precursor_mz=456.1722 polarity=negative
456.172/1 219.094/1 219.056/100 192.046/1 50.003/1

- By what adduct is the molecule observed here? [M-H]-
- Elemental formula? C27H24FN3O3
- What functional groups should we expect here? amide, methoxy, benzene ring, aryl fluoride
- Annotation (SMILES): COc1cc(=O)n(-c2ccc(F)cc2)nc1C(=O)NCCC(c1ccccc1)c1ccccc1
- Instrument: Orbitrap ID-X
- Energy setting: 15% (normalized)
